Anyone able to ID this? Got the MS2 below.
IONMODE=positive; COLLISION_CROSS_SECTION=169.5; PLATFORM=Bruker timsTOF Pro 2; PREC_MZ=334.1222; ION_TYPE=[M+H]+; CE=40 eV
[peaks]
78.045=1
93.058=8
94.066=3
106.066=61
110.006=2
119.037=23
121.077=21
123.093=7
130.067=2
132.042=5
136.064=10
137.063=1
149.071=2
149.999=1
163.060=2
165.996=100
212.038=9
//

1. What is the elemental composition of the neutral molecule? C16H19N3O3S
2. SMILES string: CCS(=O)(=O)Nc1ccccc1C(=O)NCCc1ccccn1
